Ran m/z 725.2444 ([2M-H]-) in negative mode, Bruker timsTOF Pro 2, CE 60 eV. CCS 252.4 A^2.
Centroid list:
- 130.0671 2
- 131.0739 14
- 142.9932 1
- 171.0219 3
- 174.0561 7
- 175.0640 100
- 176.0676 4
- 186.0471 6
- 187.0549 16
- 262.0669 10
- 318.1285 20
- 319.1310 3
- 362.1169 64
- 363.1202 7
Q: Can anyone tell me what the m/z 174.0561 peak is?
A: C10H8NO2-
Q: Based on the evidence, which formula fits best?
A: C17H21N3O4S
Q: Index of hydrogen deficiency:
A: 9
Q: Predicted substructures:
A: carboxylic acid, aniline nitrogen, sulfonamide, benzene ring, imidazole
Q: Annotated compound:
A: 1-{[1-(2-methylpropyl)-1H-imidazol-4-yl]sulfonyl}-1,2,3,4-tetrahydroquinoline-6-carboxylic acid
Q: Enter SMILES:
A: O=C(O)c1ccc2c(c1)CCCN2S(=O)(=O)c1cn(CC(C)C)cn1
